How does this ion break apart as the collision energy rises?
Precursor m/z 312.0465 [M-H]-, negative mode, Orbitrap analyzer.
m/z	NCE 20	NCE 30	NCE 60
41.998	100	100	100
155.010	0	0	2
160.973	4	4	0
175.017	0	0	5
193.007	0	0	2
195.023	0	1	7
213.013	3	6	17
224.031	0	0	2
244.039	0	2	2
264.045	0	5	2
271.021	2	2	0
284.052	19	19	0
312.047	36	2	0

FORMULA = C12H9F6NO2
SMILES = CC1NC(=O)OC1c1cc(C(F)(F)F)cc(C(F)(F)F)c1
